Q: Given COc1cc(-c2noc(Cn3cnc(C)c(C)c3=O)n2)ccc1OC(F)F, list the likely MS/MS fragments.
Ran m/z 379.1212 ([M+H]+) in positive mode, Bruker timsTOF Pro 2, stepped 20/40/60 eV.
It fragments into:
98.0605	15
109.0764	10	C6H9N2+
137.0712	25	C7H9N2O+
163.0507	8	C8H7N2O2+
165.0662	36	C8H9N2O2+
227.0629	14	C10H9F2N2O2+
379.1219	100	C17H17F2N4O4+
